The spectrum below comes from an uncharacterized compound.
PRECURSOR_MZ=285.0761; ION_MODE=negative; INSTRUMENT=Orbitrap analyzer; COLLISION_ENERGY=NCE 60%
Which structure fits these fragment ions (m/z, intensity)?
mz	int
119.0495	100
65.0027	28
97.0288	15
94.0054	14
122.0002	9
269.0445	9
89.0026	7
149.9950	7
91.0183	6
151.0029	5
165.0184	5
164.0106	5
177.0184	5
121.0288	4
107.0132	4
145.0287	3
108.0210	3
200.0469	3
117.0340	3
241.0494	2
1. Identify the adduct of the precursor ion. [M-H]-
2. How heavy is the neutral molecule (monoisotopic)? 286.0841
3. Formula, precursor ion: C16H13O5-
4. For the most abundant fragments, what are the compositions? 269.0445 C15H9O5-; 149.9950 C7H2O4-; 122.0002 C6H2O3-; 119.0495 C8H7O-; 97.0288 C5H5O2-; 94.0054 C5H2O2-; 91.0183 C6H3O-; 89.0026 C6HO-
5. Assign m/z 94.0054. C5H2O2-
6. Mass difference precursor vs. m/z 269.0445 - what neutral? CH4
7. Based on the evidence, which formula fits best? C16H14O5
8. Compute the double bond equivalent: 10
9. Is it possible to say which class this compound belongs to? Phenylpropanoids and polyketides / Linear 1,3-diarylpropanoids
10. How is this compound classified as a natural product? Shikimates and Phenylpropanoids > Flavonoids > Chalcones
11. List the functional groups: ketone; phenol; methoxy; benzene ring
12. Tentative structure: COc1cc(O)cc(O)c1C(=O)C=Cc1ccc(O)cc1
13. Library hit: Helichrysetin
